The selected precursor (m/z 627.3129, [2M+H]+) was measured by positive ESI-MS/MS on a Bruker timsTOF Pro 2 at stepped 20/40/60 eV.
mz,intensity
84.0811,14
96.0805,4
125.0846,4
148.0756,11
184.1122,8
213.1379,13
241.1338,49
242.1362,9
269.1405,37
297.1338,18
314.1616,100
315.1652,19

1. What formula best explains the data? C16H19N5O2
2. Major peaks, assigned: 314.1616 C16H20N5O2+, 297.1338 C16H17N4O2+, 269.1405 C15H17N4O+, 96.0805 C6H10N+, 84.0811 C5H10N+
3. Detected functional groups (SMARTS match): amide; benzene ring
4. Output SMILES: NC(=O)C1(NC(=O)Cn2cc(-c3ccccc3)nn2)CCCC1
5. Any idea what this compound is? 1-[2-(4-phenyl-1H-1,2,3-triazol-1-yl)acetamido]cyclopentane-1-carboxamide
